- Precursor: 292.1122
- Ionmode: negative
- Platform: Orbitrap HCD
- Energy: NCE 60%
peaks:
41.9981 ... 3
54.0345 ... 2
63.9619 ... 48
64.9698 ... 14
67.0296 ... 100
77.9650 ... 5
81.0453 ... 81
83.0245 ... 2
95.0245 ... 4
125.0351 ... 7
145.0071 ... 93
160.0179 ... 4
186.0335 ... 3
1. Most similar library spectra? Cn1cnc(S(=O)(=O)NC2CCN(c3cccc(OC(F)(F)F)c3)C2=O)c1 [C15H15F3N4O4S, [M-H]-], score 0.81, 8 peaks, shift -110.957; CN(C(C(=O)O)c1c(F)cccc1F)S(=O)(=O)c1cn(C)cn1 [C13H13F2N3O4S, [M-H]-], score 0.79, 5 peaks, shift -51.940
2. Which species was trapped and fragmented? [M-H]-
3. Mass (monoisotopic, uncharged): 293.1198
4. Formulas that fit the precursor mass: C14H19N3O2S (-1.1 ppm), C8H18F3N3O5 (-1.3 ppm), C11H17F2N3O4 (+2.6 ppm); 13 CHNOPSFCl formulas within 5 ppm
5. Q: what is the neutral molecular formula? C14H19N3O2S
6. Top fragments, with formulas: 145.0071 C4H5N2O2S-; 81.0453 C4H5N2-; 67.0296 C3H3N2-
7. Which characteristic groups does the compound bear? sulfonamide; benzene ring; imidazole
8. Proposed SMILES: Cc1cc(C)cc(C(C)NS(=O)(=O)c2cn(C)cn2)c1
9. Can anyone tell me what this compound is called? N-[1-(3,5-dimethylphenyl)ethyl]-1-methyl-1H-imidazole-4-sulfonamide
